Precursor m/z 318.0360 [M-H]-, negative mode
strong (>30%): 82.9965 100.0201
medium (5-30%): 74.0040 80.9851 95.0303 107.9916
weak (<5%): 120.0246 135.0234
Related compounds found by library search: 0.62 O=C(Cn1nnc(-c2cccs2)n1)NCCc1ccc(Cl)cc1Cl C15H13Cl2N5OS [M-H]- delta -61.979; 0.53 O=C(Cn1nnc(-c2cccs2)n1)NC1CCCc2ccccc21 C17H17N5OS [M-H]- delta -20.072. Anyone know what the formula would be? C14H10FN3O3S. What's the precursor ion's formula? C14H9FN3O3S-. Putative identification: 2-(4-fluorophenyl)-2-[2-oxo-5-(thiophen-2-yl)-2,3-dihydro-1,3,4-oxadiazol-3-yl]acetamide. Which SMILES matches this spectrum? c1csc(-c2nn(C(C(N)=O)c3ccc(F)cc3)c(=O)o2)c1. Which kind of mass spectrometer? Bruker timsTOF Pro 2. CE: 60 eV. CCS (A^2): 169.0.
